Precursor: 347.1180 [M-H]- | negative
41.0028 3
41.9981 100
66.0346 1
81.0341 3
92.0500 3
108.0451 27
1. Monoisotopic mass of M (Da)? 348.1256
2. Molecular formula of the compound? C16H20N4O3S
3. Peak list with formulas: 41.9981 CNO-; 41.0028 C2HO-
4. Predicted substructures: urea; thiophene; pyrimidine
5. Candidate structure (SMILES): s1ccc(CC(C)NC(=O)NCc2cn(C3CC3)c(=O)[nH]c2=O)c1
6. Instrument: Orbitrap ID-X
7. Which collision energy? NCE 60%
